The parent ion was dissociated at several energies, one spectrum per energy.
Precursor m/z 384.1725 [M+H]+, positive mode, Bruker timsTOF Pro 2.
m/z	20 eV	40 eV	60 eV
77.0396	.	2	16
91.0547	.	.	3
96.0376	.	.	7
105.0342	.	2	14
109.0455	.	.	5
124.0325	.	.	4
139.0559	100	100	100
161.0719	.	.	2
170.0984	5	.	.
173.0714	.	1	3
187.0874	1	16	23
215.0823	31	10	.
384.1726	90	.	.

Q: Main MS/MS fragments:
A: 139.0559 C8H8FO+
Q: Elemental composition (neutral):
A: C21H22FN3O3
Q: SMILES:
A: O=c1[nH]c(CCCC(=O)N(C)Cc2ccc(OC)c(F)c2)nc2ccccc12
Q: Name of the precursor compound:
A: N-[(3-fluoro-4-methoxyphenyl)methyl]-N-methyl-4-(4-oxo-3,4-dihydroquinazolin-2-yl)butanamide
